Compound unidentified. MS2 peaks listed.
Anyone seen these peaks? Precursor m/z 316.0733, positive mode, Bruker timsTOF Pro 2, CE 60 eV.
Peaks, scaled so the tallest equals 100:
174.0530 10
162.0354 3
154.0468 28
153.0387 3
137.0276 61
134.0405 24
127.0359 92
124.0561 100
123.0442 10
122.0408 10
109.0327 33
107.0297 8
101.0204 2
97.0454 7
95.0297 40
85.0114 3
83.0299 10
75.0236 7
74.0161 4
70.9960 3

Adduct [M+H]+ -> M = 316.0733 - 1.0073 = 315.0660 Da
Mass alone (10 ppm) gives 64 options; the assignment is C13H12F3N3OS, error +2.2 ppm, RDBE 8.
Top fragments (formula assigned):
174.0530 C8H7F3N+, loss of C5H6N2OS
154.0468 C8H6F2N+, loss of C5H7FN2OS
137.0276 C7H4FNO+, loss of C6H9F2N2S
134.0405 C8H5FN+, loss of C5H8F2N2OS
124.0561 C7H7FN+, loss of C6H6F2N2OS
109.0327 C6H4FN+, loss of C7H9F2N2OS
107.0297 C7H4F+, loss of C6H9F2N3OS
The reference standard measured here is N-(2,2-difluoroethyl)-4-ethyl-N-(4-fluorophenyl)-1,2,3-thiadiazole-5-carboxamide, C13H12F3N3OS, CCc1nnsc1C(=O)N(CC(F)F)c1ccc(F)cc1.
